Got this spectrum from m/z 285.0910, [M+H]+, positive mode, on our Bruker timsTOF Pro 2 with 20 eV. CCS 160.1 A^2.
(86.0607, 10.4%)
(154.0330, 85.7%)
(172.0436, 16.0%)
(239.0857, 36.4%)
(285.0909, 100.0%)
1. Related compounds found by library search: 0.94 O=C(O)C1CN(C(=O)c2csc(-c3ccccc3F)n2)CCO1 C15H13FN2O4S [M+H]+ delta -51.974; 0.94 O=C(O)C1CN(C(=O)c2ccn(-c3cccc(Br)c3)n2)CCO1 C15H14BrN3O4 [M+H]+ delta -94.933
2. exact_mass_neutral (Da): 284.0831
3. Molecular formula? C12H16N2O4S
4. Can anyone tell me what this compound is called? 4-[2-(propan-2-yl)-1,3-thiazole-4-carbonyl]morpholine-2-carboxylic acid
5. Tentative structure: CC(C)c1nc(C(=O)N2CCOC(C(=O)O)C2)cs1
